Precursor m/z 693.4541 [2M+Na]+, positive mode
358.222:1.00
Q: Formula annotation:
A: C17H29N5O2
Q: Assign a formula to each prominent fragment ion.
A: 358.222 C17H29N5NaO2+
Q: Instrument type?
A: Bruker timsTOF Pro 2
Q: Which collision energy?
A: 20 eV
Q: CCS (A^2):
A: 261.0
